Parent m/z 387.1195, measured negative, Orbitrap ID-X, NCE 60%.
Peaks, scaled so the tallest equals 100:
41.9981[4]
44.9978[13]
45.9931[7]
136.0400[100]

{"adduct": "[M+HCOO]-", "candidate_formulas": "C16H20F2N2O2S (-0.2 ppm), C18H18N2O5 (-0.8 ppm), C13H18F4N2O4 (+3.0 ppm), C19H19FN2OS (+3.2 ppm), C19H22N2S2 (-3.3 ppm); 35 CHNOPSFCl formulas within 5 ppm", "formula": "C18H18N2O5", "precursor_ion": "C19H19N2O7-", "fragments": "136.0400 C7H6NO2-; 45.9931 NO2-; 44.9978 CHO2-; 41.9981 CNO-", "diagnostic_ions": "41.9981 = cyanate", "class": "Amino acids, peptides, and analogues", "smiles": "CCOC(=O)C(Cc1ccc([N+](=O)[O-])cc1)NC(=O)c1ccccc1"}
